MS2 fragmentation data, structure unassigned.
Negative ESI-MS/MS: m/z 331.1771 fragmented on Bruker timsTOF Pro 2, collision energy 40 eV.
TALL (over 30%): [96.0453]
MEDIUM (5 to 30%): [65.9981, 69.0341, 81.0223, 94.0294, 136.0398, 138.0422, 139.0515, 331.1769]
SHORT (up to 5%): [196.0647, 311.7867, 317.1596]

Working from [M-H]-: M = 331.1771 + 1.0073 = 332.1844 Da.
formula_candidates=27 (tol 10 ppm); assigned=C17H24N4O3; error=-1.4 ppm; rdbe=8
Breaking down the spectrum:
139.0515 C6H7N2O2-, loss of C11H16N2O
138.0422 C6H6N2O2-, loss of C11H17N2O
136.0398 C7H6NO2-, loss of C10H17N3O
96.0453 C5H6NO-, loss of C12H17N3O2
94.0294 C5H4NO-, loss of C12H19N3O2
69.0341 C4H5O-, loss of C13H18N4O2
Structure: c1(C(=O)NCC2CCOC2c2c(C)nn(C)c2C)c(C)noc1C (C17H24N4O3).
